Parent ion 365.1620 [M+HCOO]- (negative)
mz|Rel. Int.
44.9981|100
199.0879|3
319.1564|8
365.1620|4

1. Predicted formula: C19H20N4O
2. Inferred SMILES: O=C(NCc1cccc2ccccc12)NC1CCn2nccc2C1
3. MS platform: Orbitrap ID-X
4. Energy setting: NCE 15%
